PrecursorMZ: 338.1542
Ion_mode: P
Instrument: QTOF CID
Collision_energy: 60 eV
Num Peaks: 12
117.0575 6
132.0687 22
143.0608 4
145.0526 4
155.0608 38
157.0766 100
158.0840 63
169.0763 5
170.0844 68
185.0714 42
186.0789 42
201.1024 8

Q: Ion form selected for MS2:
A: [M+H]+
Q: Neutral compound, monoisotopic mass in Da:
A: 337.1460
Q: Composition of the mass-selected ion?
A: C16H24N3O3S+
Q: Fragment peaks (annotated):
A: 186.0789 C11H10N2O+; 185.0714 C11H9N2O+; 158.0840 C10H10N2+; 157.0766 C10H9N2+; 155.0608 C10H7N2+
Q: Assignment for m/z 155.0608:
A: C10H7N2+
Q: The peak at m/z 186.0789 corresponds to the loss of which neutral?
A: C5H14NO2S
Q: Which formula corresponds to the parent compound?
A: C16H23N3O3S
Q: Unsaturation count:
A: 7
Q: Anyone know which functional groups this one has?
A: methoxy, sulfonamide, benzene ring, imidazole
Q: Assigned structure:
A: c1cn(C)c(C(NS(=O)(=O)CCCC)c2ccc(OC)cc2)n1
